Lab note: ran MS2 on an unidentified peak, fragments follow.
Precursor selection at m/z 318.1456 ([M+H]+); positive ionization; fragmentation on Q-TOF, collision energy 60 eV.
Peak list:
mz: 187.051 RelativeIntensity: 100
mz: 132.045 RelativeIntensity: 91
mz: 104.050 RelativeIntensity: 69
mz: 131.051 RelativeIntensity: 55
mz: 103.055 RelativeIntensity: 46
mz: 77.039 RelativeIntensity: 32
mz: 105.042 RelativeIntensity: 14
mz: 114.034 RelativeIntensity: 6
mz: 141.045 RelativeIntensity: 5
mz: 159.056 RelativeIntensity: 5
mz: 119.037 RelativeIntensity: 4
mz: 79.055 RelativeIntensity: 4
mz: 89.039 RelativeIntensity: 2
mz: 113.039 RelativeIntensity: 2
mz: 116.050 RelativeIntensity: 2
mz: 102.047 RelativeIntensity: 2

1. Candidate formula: C16H19N3O4
2. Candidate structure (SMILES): CCC(C)C(NC(=O)c1cc(-c2ccccc2O)[nH]n1)C(=O)O
